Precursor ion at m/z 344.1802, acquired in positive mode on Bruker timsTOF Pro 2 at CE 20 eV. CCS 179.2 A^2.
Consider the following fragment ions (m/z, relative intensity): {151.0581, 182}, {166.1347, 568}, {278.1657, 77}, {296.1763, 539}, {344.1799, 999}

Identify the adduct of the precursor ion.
[M+H]+
Which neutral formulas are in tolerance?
C19H25N3OS (+3.2 ppm), C11H21N9O4 (+3.7 ppm), C16H23F2N3O3 (+6.3 ppm); 43 CHNOPSFCl formulas within 10 ppm
Neutral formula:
C19H25N3OS
Any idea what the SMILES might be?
C(=O)(C(CSC)c1ccccc1)N1CCCC(c2cc(C)[nH]n2)C1
